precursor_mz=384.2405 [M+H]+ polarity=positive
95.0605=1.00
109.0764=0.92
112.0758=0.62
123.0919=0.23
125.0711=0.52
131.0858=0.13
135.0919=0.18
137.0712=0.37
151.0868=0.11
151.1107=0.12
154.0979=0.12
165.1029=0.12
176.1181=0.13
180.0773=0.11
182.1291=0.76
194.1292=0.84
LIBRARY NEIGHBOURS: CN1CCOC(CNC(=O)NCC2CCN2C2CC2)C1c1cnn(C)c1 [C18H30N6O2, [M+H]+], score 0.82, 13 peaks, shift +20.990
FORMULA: C21H29N5O2
GROUPS: tertiary amine; urea; benzene ring; morpholine; pyrazole
SMILES: C1(c2cnn(C)c2)C(CNC(=O)NCC2CC2c2ccccc2)OCCN1C
INSTRUMENT: Bruker timsTOF Pro 2
COLLISION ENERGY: 40 eV
CCS: 188.4
